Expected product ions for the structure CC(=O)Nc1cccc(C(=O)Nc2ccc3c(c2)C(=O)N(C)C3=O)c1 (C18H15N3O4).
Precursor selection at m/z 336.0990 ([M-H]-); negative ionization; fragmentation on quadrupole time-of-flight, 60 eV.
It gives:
<peaks>
91.043, int 8 [C6H5N-]
92.051, int 68 [C6H6N-]
114.021, int 6
130.018, int 13 [C7H2N2O-]
160.029, int 100 [C8H4N2O2-]
161.012, int 34
175.051, int 84 [C9H7N2O2-]
176.036, int 19 [C9H6NO3-]
186.007, int 33 [C9H2N2O3-]
187.015, int 6 [C9H3N2O3-]
190.057, int 4
201.031, int 23 [C10H5N2O3-]
236.060, int 25 [C14H8N2O2-]
249.068, int 10 [C15H9N2O2-]
250.062, int 8 [C14H8N3O2-]
277.062, int 4 [C16H9N2O3-]
</peaks>
Collision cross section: 185.5
